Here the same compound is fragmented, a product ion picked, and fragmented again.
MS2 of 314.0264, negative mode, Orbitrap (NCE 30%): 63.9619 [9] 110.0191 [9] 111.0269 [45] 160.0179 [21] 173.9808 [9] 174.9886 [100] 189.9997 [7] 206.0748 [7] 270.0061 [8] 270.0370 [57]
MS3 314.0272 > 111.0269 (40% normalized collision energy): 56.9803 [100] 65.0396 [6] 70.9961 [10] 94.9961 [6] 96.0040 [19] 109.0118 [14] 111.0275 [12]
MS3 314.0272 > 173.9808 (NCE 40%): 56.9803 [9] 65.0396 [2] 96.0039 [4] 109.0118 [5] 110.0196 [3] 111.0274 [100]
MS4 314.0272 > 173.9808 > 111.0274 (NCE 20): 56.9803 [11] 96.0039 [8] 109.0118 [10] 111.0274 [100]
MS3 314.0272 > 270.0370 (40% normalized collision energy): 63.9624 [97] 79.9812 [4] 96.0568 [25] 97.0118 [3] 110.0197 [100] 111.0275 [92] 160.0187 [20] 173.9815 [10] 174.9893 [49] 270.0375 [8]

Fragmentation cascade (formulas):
C11H12N3O4S2- -(C5H5N3O4S)-> C6H7S-
C11H12N3O4S2- -(CO2)-> C10H12N3O2S2-
- What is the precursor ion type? [M-H]-
- Suggest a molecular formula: C11H13N3O4S2
- Report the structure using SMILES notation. Cc1cc(S(=O)(=O)Nc2cnn(CC(=O)O)c2)c(C)s1
